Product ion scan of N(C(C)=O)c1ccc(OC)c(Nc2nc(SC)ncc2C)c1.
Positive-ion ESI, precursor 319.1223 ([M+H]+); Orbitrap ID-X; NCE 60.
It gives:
287.0962	100	C14H15N4OS+
257.1033	29	C13H13N4O2+
189.0897	20
197.0822	11	C11H9N4+
261.0804	10	C12H13N4OS+
245.0857	9	C12H13N4S+
215.0928	8
171.0554	8
74.0058	7
213.0768	6
214.0851	6
241.1084	5	C13H13N4O+
188.0820	5
198.0901	5	C11H10N4+
246.0686	5	C12H12N3OS+
123.0553	4
216.0772	4
244.0782	3
303.0913	3	C14H15N4O2S+
289.0755	3	C13H13N4O2S+
